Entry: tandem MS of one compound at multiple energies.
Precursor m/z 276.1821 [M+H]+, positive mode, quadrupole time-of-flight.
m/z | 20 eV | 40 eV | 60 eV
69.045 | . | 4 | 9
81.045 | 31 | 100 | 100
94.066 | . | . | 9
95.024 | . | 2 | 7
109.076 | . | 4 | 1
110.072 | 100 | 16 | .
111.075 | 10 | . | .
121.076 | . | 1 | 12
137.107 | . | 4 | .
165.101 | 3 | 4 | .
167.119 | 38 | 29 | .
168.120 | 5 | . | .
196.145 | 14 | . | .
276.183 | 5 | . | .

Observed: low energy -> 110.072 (C5H8N3+) base peak; high energy -> 81.045 (C4H5N2+) base peak.
{"fragments": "196.145 C10H18N3O+; 167.119 C9H15N2O+; 121.076 C7H9N2+; 110.072 C5H8N3+; 81.045 C4H5N2+", "formula": "C14H21N5O", "smiles": "CCn1nccc1C1OCCC1CNCc1ncc[nH]1"}
